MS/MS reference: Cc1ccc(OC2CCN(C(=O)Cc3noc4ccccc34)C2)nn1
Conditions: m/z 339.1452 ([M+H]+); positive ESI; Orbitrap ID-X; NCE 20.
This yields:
70.0650, 100
229.0970, 98
339.1442, 26
111.0551, 10
163.0864, 10
180.1129, 9
